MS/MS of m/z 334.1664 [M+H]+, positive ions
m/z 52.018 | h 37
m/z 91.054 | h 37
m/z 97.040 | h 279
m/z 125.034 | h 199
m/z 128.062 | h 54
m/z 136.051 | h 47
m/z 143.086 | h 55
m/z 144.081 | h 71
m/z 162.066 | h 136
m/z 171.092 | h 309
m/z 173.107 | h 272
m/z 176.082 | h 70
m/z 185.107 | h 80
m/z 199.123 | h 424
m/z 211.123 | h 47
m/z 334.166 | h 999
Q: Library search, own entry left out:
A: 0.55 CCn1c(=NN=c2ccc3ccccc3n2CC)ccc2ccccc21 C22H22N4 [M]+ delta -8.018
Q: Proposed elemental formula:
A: C19H19N5O
Q: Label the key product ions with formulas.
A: 199.123 C13H15N2+; 185.107 C12H13N2+; 173.107 C11H13N2+; 171.092 C11H11N2+; 162.066 C8H8N3O+
Q: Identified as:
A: 2-[2-(4-METHYLPHENYL)-4H,5H,6H,7H,8H-PYRAZOLO[1,5-A][1,4]DIAZEPINE-5-CARBONYL]PYRAZINE
Q: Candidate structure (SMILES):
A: Cc1ccc(-c2cc3n(n2)CCCN(C(=O)c2cnccn2)C3)cc1
Q: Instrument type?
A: Orbitrap ID-X, MSn scans merged into one pseudo-MS2
Q: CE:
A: merged NCE 20/30/40/45/60
